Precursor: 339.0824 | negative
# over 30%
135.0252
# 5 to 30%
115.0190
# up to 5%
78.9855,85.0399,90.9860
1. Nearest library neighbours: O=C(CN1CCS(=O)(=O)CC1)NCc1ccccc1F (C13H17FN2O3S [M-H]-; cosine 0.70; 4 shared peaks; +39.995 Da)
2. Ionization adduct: [M-H]-
3. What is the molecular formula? C15H17FN2O4S
4. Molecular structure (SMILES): S1(=O)(=O)CCN(CCNC(=O)c2cc3cc(F)ccc3o2)CC1
5. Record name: N-[2-(1,1-dioxo-1lambda6-thiomorpholin-4-yl)ethyl]-5-fluoro-1-benzofuran-2-carboxamide
6. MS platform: Bruker timsTOF Pro 2
7. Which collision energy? 40 eV
8. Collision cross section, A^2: 179.3
